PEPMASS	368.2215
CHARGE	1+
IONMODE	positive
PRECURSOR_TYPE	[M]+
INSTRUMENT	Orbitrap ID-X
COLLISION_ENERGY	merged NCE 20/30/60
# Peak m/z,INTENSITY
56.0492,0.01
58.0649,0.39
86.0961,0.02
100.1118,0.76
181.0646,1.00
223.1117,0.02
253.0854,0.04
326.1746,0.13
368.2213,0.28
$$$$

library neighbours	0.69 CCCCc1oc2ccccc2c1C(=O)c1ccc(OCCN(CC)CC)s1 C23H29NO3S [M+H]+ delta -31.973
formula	C23H30NO3+
smiles	CC(C)[N+](C)(CCOC(=O)C1c2ccccc2Oc2ccccc21)C(C)C
name	propantheline
